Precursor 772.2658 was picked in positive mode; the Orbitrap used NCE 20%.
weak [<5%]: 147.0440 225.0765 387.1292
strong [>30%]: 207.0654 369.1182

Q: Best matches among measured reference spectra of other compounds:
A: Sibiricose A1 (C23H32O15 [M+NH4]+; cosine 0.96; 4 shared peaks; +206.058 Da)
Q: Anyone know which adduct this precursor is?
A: [M+NH4]+
Q: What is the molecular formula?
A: C34H42O19
Q: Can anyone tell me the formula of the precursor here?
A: C34H46NO19+
Q: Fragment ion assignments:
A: 369.1182 C17H21O9+, 207.0654 C11H11O4+
Q: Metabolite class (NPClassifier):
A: Shikimates and Phenylpropanoids > Phenylpropanoids (C6-C3)
Q: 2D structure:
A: COc1cc(C=CC(=O)OCC2OC(OC3(CO)OC(CO)C(O)C3OC(=O)C=Cc3cc(OC)c(O)c(OC)c3)C(O)C(O)C2O)cc(OC)c1O
Q: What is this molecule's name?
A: 3',6-Disinapoylsucrose
Q: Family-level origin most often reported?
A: Polygalaceae
